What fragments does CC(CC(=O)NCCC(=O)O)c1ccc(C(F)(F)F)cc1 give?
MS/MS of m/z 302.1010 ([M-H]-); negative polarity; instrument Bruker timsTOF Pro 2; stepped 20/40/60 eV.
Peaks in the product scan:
strong (>30%): 88.041 [C3H6NO2-] 230.080 [C11H11F3NO-] 302.102 [C14H15F3NO3-]
medium (5-30%): 213.054 [C11H8F3O-]
weak (<5%): 145.027 [C7H4F3-] 167.067 [C10H9F2-] 210.072 282.095 [C14H14F2NO3-]
Collision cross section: 171.2
